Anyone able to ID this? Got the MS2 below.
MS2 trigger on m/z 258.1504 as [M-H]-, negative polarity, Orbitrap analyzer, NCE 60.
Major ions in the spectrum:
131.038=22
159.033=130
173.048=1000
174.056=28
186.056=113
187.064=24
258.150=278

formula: C16H21NO2
smiles: CCCCCCCc1[nH]c2ccccc2c(=O)c1O
name: 2-HEPTYL-3-HYDROXY-4-QUINOLONE
